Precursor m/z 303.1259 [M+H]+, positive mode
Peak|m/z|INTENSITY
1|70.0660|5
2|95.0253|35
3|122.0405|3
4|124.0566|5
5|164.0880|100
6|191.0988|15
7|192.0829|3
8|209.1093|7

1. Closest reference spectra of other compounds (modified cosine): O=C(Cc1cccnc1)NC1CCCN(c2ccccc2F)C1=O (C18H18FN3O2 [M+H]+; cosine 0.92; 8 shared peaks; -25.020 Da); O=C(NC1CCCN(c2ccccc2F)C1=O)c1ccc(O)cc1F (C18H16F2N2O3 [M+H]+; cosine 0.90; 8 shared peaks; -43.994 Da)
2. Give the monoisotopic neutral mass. 302.1179
3. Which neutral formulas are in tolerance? C15H15FN4O2 (+2.4 ppm), C14H20ClFN2O2 (-3.7 ppm), C15H24ClO2P (-5.4 ppm); 42 CHNOPSFCl formulas within 10 ppm
4. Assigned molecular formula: C15H15FN4O2
5. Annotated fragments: 209.1093 C11H14FN2O+, 191.0988 C11H12FN2+, 164.0880 C10H11FN+
6. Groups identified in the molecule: amide; lactam; benzene ring; pyrazole; aryl fluoride
7. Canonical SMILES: O=C(NC1CCCN(c2ccccc2F)C1=O)c1cn[nH]c1
8. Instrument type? Bruker timsTOF Pro 2
9. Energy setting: 40 eV
10. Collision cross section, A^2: 169.1
